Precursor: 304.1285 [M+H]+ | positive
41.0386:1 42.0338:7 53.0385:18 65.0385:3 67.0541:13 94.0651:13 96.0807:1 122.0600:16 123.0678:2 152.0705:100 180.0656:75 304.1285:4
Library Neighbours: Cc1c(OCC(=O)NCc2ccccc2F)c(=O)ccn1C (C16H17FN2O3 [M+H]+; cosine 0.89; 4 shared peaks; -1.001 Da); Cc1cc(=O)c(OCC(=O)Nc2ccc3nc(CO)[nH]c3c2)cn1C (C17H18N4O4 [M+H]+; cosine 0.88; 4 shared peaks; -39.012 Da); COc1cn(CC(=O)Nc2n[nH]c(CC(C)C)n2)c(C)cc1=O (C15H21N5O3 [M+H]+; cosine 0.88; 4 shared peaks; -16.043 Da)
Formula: C15H17N3O4
Smiles: COc1ccc(NC(=O)Cn2cc(OC)c(=O)cc2C)cn1
Instrument: Orbitrap ID-X, MSn scans merged into one pseudo-MS2
Collision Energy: merged NCE 15/20/40/60
